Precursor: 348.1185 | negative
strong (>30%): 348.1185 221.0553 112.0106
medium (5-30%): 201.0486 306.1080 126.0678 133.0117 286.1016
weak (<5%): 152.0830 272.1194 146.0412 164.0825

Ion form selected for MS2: [M-H]-
Formula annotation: C17H20FN3O2S
Elucidated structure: CC(=O)NC(C)(C)C(=O)Nc1nc(C)c(Cc2ccccc2F)s1
Which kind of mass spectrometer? Bruker timsTOF Pro 2
CE: 20/40/60 eV combined
Collision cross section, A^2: 191.6
